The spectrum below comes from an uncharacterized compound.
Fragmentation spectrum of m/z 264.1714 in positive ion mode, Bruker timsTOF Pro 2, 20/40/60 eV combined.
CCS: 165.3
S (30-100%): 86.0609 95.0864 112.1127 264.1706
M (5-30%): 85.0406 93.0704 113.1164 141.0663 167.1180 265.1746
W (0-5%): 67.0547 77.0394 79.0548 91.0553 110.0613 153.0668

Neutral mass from [M+H-H2O]+: 264.1714 + 17.0033 = 281.1747 Da.
Accurate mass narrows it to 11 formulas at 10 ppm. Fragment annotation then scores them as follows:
C11H24FN3O4 -1.4 ppm, 83%
C14H23N3O3 +2.7 ppm, 95%
C12H28NO4P -3.2 ppm, 80%
C8H24N7O2P +6.3 ppm, 93%
Tie-break: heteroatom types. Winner C14H23N3O3 (+2.7 ppm, RDBE 5); runner-up C8H24N7O2P needs more element kinds.
Major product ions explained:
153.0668 C7H9N2O2+, loss of C7H13N
141.0663 C6H9N2O2+, loss of C8H13N
112.1127 C7H14N+, loss of C7H8N2O2
95.0864 C7H11+, loss of C7H11N3O2
93.0704 C7H9+, loss of C7H13N3O2
86.0609 C4H8NO+, loss of C10H14N2O
85.0406 C3H5N2O+, loss of C11H17NO
Fragment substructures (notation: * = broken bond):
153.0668 *C(=O)Nc1c(C)noc1CC
112.1127 *NCC1(*)CCCCC1
95.0864 *CC1(*)CCCCC1
93.0704 *CC1(*)CCCCC1
Structure: N(CC1(O)CCCCC1)C(=O)Nc1c(C)noc1CC (C14H23N3O3).
